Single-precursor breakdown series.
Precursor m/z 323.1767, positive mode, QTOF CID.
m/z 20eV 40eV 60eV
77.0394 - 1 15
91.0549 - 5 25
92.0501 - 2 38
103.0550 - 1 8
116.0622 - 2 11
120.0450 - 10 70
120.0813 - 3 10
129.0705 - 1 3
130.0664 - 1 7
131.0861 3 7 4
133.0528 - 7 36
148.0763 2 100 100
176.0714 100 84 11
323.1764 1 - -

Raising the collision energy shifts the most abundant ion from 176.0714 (C10H10NO2+) to 148.0763 (C9H10NO+).
Which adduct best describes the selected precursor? [M+H]+. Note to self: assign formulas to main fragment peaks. 176.0714 C10H10NO2+, 148.0763 C9H10NO+, 133.0528 C8H7NO+, 120.0813 C8H10N+, 120.0450 C7H6NO+, 116.0622 C9H8+, 92.0501 C6H6N+, 91.0549 C7H7+. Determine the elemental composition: C20H22N2O2. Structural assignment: Cc1ccccc1C1CC1NC(=O)c1ccc2c(c1)N(C)CCO2. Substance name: rac-4-methyl-N-[(1R,2S)-2-(2-methylphenyl)cyclopropyl]-3,4-dihydro-2H-1,4-benzoxazine-6-carboxamide.
